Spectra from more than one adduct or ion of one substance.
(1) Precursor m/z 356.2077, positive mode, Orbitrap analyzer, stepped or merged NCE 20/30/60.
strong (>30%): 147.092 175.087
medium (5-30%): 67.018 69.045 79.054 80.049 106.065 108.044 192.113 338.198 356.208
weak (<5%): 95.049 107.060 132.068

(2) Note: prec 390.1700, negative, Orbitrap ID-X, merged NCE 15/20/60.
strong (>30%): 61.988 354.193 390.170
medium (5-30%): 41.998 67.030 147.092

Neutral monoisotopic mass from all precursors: 355.2004 from 356.2077 as [M+H]+; 355.2006 from 390.1700 as [M+Cl]-.
formula	C19H25N5O2
fragments	from the [M+Cl]- precursor, 354.193 C19H24N5O2-; 147.092 C9H11N2-; 67.030 C3H3N2-; 41.998 CNO-
smiles	Cc1nc(C2CC2)nc(C)c1C(=O)NC1CC(Cn2cccn2)CC1O
